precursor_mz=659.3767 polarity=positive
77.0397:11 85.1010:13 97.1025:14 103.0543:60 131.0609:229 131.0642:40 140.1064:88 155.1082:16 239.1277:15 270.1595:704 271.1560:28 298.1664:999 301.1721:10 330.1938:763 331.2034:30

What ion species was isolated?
[2M+H]+
Formula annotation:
C17H23N5O2
Report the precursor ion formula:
C34H47N10O4+
Annotation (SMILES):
[nH]1nnnc1-c1ccc(CNC(=O)CC2CCC(OC)CC2)cc1
Instrument:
Bruker timsTOF Pro 2
CE:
20/40/60 eV combined
Collision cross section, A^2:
252.4
